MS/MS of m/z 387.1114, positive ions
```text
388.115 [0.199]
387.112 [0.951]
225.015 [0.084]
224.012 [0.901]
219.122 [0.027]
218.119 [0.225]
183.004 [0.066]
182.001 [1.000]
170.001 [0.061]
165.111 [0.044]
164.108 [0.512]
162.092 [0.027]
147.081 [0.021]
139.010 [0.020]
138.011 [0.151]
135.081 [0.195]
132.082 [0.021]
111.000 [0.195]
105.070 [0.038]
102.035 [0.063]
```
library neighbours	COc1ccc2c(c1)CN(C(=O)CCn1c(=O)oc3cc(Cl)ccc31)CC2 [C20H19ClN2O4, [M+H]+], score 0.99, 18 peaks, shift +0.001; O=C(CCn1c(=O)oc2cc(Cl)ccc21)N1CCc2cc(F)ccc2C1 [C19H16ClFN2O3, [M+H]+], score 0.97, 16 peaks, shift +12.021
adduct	[M+H]+
formula	C20H19ClN2O4
groups	amide; methoxy; benzene ring; aryl chloride
smiles	c1cc2c(c(OC)c1)CCN(C(=O)CCn1c(=O)oc3cc(Cl)ccc31)C2
instrument	Bruker timsTOF Pro 2
collision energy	stepped 20/40/60 eV
ccs	193.3
